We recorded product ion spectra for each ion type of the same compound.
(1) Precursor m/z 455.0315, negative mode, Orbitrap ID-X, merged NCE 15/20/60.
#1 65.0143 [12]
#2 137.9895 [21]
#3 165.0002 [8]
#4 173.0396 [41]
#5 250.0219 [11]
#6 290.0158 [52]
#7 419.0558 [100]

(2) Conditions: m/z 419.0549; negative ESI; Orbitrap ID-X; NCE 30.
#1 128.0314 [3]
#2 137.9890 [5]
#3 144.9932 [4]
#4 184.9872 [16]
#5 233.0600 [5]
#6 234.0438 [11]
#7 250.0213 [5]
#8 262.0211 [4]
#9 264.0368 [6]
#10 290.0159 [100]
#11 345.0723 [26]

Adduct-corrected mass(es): 420.0621 from 455.0315 as [M+Cl]-, 420.0622 from 419.0549 as [M-H]-.
formula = C19H15ClF2N4OS
fragments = from the [M+Cl]- precursor, 419.0558 C19H14ClF2N4OS-, 290.0158 C13H9ClN3OS-
smiles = c1(SCC(=O)Nc2cc(F)ccc2F)cc(NCc2ccc(Cl)cc2)ncn1
